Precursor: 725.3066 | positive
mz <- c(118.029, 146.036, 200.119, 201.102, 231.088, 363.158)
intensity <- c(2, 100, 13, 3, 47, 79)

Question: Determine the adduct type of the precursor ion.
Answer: [2M+H]+
Question: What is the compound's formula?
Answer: C19H18N6O2
Question: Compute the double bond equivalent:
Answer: 14
Question: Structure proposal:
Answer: N#CCc1ccc(NC(=O)CCCNC(=O)c2ccc3[nH]nnc3c2)cc1
Question: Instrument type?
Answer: Bruker timsTOF Pro 2
Question: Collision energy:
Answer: 40 eV
Question: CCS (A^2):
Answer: 242.7
